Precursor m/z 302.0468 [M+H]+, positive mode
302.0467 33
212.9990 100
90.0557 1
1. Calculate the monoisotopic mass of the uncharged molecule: 301.0385
2. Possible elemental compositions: C10H12ClN5O2S (-1.7 ppm), C8H16NO7PS (+3.4 ppm), C12H13Cl2N3O2 (+3.5 ppm), C13H10F3NO2S (+3.6 ppm); 55 CHNOPSFCl formulas within 10 ppm
3. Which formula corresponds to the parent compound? C12H13Cl2N3O2
4. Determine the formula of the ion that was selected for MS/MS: C12H14Cl2N3O2+
5. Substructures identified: amide, methoxy, benzene ring, imidazole, aryl chloride
6. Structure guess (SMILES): COCC(=O)NC(C)c1nc2cc(Cl)c(Cl)cc2[nH]1
7. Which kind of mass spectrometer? Bruker timsTOF Pro 2
8. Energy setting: 20 eV
